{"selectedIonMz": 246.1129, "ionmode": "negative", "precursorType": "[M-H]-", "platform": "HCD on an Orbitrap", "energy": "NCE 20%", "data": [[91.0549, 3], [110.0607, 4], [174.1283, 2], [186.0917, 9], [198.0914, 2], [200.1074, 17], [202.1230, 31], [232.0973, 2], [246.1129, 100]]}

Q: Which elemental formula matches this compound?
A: C14H17NO3
Q: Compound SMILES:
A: Cc1ccccc1C(=O)N1CCCCC1C(=O)O
Q: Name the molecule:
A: 1-(2-METHYLBENZOYL)PIPERIDINE-2-CARBOXYLIC ACID
